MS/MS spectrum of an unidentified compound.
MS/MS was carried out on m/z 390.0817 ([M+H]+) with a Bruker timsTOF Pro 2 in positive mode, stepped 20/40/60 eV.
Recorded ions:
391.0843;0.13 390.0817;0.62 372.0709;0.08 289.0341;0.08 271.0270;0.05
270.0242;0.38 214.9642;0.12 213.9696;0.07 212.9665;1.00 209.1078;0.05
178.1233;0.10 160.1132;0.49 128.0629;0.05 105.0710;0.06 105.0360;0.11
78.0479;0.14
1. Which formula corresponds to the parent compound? C18H20BrN3O2
2. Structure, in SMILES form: CC1CN(C(=O)c2[nH]nc(C3CC3)c2Br)CC(c2ccccc2)O1
